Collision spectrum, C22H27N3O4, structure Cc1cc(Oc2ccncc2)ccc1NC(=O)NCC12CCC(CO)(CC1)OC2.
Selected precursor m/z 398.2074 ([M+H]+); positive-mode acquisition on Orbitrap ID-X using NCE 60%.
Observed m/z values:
91.0540  0.048, 96.0441  0.059
199.0862  0.081, 227.0817  1.000
